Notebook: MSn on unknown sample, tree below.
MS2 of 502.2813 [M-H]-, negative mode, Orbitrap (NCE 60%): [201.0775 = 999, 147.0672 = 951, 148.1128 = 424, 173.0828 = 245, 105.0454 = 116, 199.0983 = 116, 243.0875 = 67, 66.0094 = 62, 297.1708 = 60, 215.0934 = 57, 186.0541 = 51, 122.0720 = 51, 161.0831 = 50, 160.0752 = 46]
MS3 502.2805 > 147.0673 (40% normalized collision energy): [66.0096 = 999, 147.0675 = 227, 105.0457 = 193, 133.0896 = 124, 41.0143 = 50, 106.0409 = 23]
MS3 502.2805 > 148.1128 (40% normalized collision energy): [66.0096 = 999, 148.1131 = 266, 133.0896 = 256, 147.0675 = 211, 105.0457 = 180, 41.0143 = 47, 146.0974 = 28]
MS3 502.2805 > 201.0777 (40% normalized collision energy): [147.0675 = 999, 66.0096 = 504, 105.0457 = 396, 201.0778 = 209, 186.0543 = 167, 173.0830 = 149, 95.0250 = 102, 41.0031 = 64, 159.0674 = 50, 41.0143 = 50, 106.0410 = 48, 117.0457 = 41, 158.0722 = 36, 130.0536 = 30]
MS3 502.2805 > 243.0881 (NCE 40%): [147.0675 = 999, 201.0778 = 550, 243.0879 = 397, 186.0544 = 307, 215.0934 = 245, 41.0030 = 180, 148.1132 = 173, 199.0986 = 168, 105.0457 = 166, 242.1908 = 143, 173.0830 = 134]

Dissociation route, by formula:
C29H36N5O3- -(C22H29NO3)-> C7H7N4-
C29H36N5O3- -(C19H22N4O3)-> C10H14N-
C29H36N5O3- -(C19H27NO2)-> C10H9N4O-
C29H36N5O3- -(C17H25NO)-> C12H11N4O2-
- Molecular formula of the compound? C29H37N5O3
- To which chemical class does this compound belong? Organoheterocyclic compounds > Triazolopyrimidines
- Give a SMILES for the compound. O=C1OC(CCc2cc(CC)nc(CC)c2)(C2CCCC2)CC(O)=C1Cc1nc2nc(C)cc(C)n2n1
- Known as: Filibuvir
